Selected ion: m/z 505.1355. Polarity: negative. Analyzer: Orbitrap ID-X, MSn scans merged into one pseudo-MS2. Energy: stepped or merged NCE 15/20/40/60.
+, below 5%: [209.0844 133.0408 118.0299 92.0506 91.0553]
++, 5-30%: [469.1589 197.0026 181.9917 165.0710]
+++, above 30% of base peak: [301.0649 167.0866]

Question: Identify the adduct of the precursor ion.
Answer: [M+Cl]-
Question: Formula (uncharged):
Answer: C28H26N2O3S
Question: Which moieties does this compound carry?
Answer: amide; sulfonamide; benzene ring
Question: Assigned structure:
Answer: O=C(Nc1ccc(S(=O)(=O)NCCc2ccccc2)cc1)C(c1ccccc1)c1ccccc1
